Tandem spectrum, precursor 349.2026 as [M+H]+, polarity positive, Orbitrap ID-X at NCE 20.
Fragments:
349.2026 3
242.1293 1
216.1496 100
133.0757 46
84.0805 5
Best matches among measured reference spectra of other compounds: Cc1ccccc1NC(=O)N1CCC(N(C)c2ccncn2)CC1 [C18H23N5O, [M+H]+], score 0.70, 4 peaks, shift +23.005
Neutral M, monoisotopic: 348.1950
State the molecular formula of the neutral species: C21H24N4O
Assign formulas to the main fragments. 216.1496 C13H18N3+; 133.0757 C8H9N2+; 84.0805 C5H10N+
What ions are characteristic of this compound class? 84.0805 = tetrahydropyridinium (piperidine type)
Proposed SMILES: Cn1c(C2CCCCN2C(=O)NCc2ccccc2)nc2ccccc21
